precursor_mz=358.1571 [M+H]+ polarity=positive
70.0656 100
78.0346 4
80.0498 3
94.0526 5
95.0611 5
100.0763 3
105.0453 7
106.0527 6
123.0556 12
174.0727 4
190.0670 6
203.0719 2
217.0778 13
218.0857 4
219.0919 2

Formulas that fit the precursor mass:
C16H21F2N3O4 (-0.5 ppm), C19H20FN3O3 (+2.7 ppm), C12H25F2N5OS2 (+8.3 ppm); 67 CHNOPSFCl formulas within 10 ppm
Formula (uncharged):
C19H20FN3O3
Groups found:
amide; benzene ring; pyridine; pyrrolidine; aryl fluoride
Write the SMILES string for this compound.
CC(=O)N1CCCC1C(=O)NCc1ccnc(Oc2ccc(F)cc2)c1
MS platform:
Bruker timsTOF Pro 2
Collision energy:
60 eV
CCS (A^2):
182.8
